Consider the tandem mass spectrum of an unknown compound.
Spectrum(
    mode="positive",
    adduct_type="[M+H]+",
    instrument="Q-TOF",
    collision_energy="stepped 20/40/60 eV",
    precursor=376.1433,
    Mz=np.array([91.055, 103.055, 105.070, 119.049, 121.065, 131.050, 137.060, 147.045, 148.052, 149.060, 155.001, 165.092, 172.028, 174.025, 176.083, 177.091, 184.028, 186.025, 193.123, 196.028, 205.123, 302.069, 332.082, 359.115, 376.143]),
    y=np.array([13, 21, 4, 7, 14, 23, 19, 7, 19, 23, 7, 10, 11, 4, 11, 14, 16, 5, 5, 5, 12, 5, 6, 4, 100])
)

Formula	C19H22ClN3O3
Smiles	O(CC)c1cc2c(cc1OCC)CCN(c1ncc(C(N)=O)cc1Cl)C2
